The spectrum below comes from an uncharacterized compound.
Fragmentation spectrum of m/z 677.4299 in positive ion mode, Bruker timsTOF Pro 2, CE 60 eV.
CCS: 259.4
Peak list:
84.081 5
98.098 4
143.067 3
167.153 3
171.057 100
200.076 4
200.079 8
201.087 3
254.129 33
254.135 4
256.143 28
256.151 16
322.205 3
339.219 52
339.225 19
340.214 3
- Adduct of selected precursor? [2M+H]+
- Formula: C20H26N4O
- Identify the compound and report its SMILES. C1CN(C(=O)c2ccn(-c3ccccc3)n2)CCC1N1CCCCC1
